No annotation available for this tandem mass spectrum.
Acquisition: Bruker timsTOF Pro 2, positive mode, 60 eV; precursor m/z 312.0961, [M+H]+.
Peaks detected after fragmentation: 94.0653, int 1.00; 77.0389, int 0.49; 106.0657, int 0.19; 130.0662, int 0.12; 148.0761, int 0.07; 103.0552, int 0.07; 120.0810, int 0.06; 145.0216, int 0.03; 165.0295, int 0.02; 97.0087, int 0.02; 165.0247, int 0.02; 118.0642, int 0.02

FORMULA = C14H12F3N3O2
SMILES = O=C(CCn1nc(C(F)(F)F)ccc1=O)Nc1ccccc1
